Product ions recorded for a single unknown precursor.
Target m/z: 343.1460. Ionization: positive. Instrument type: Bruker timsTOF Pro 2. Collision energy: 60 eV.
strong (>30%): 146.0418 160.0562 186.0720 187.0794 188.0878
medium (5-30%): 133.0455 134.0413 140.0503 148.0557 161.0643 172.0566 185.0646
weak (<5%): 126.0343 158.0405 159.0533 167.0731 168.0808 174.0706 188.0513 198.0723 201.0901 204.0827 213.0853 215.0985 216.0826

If [M+H]+ is correct, the neutral compound is 343.1460 - 1.0073 = 342.1387 Da.
Taking C19H19FN2O3 from the 66 candidates at 10 ppm (+2.2 ppm error, RDBE 11).
Given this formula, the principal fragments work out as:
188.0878 C12H11FN+, loss of C7H9NO3
187.0794 C12H10FN+, loss of C7H10NO3
186.0720 C12H9FN+, loss of C7H11NO3
160.0562 C10H7FN+, loss of C9H13NO3
146.0418 C9H5FN+, loss of C10H15NO3
Fragment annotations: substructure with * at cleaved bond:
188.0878 *c1cc(C2CC2)nc2ccc(F)cc12
187.0794 *c1cc(C2CC2)nc2ccc(F)cc12
186.0720 *c1cc(C2CC2)nc2ccc(F)cc12
146.0418 *c1cc(*)c2cc(F)ccc2n1
Compound: O=C(O)C1CCCN(C(=O)c2cc(C3CC3)nc3ccc(F)cc23)C1; Formula: C19H19FN2O3
